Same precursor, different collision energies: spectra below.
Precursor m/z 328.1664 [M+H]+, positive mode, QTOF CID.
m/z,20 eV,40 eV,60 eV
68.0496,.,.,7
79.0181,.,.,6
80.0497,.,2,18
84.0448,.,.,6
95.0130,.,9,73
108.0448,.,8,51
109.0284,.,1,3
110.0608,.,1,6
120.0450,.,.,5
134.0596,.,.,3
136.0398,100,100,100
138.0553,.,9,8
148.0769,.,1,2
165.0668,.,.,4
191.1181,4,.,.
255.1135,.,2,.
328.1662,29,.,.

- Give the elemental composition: C18H21N3O3
- Please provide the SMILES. COc1cccc(N2CCN(C(=O)c3ccc(=O)n(C)c3)CC2)c1
- What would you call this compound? 5-[4-(3-methoxyphenyl)piperazine-1-carbonyl]-1-methyl-1,2-dihydropyridin-2-one
